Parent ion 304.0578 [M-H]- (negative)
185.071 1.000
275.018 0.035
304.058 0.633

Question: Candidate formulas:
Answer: C13H17ClFNO2S (-0.6 ppm), C11H13F2N3O3S (+1.7 ppm), C14H15N3OS2 (-1.9 ppm), C16H16ClNOS (+3.2 ppm), C9H18F2NO4PS (-3.8 ppm); 29 CHNOPSFCl formulas within 5 ppm
Question: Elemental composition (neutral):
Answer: C14H15N3OS2
Question: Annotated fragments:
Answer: 275.018 C12H9N3OS2-
Question: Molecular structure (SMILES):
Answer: CCSc1nnc(NC(=O)C2CC2c2ccccc2)s1
Question: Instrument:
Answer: Orbitrap ID-X
Question: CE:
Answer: 20% (normalized)
